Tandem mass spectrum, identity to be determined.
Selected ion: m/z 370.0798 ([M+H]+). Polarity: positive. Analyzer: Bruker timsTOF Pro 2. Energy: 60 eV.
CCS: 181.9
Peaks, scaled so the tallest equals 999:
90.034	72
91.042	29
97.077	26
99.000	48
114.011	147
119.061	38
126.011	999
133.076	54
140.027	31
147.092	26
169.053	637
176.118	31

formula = C16H17ClFN3O2S
groups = tertiary amine; sulfonamide; benzene ring; pyridine; piperazine; aryl fluoride; aryl chloride
smiles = O=S(=O)(c1ccccc1F)N1CCN(Cc2ccncc2Cl)CC1
name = 1-[(3-chloropyridin-4-yl)methyl]-4-(2-fluorobenzenesulfonyl)piperazine
